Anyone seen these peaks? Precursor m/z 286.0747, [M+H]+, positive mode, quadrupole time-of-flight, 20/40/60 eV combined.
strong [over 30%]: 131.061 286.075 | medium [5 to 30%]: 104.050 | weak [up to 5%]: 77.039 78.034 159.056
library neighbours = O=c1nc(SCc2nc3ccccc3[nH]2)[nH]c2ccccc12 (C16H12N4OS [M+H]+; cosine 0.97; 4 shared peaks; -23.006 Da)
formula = C15H12ClN3O
fragments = 159.056 C9H7N2O+; 104.050 C7H6N+
groups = amide, benzene ring, pyridine, aryl chloride
smiles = O=C(Cc1c[nH]c2ncccc12)Nc1cccc(Cl)c1
